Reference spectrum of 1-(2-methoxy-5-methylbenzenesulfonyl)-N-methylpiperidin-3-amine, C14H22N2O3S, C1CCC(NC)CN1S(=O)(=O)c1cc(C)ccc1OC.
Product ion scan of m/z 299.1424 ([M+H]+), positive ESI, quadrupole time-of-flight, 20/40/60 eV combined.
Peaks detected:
m/z 77.0389 (I 24) (C6H5+),
m/z 82.0655 (I 6) (C5H8N+),
m/z 91.0545 (I 100) (C7H7+),
m/z 93.0702 (I 25) (C7H9+),
m/z 109.0650 (I 6) (C7H9O+),
m/z 121.0651 (I 5) (C8H9O+),
m/z 137.0601 (I 12),
m/z 185.0270 (I 44) (C8H9O3S+),
m/z 214.0534 (I 18) (C9H12NO3S+),
m/z 268.1007 (I 85) (C13H18NO3S+),
m/z 299.1432 (I 53) (C14H23N2O3S+)
